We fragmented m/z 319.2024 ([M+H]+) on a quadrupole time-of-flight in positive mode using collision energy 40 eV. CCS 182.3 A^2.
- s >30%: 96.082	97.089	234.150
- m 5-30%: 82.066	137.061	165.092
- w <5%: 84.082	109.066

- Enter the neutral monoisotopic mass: 318.1943
- What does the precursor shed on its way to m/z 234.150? C4H7NO
- What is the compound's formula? C18H26N2O3
- SMILES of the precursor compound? CCOc1ccc(OCCN2CCCC2C(=O)NC2CC2)cc1
